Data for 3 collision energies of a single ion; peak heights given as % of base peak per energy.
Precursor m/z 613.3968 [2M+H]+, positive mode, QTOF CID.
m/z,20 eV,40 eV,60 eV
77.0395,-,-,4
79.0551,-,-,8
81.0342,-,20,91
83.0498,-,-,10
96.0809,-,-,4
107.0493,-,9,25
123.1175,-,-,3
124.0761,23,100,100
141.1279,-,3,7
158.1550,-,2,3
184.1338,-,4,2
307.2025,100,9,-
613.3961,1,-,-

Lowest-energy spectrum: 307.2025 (C17H27N2O3+) on top. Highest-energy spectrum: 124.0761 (C7H10NO+) on top.
- Which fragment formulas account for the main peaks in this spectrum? 307.2025 C17H27N2O3+; 124.0761 C7H10NO+; 107.0493 C7H7O+; 81.0342 C5H5O+
- Formula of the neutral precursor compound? C17H26N2O3
- SMILES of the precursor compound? CC(C)(CNC(=O)NC1CC1c1ccco1)C1CCOCC1
